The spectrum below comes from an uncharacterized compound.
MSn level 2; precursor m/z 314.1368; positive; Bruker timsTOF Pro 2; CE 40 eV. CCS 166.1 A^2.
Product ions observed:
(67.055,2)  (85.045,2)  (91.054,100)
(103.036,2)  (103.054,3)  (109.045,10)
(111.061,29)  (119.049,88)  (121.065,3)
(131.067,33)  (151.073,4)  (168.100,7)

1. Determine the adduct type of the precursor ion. [M+H]+
2. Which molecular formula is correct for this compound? C16H18F3NO2
3. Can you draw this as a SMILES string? C1CCC(C(F)(F)F)C(NC(=O)C2Cc3ccccc3O2)C1
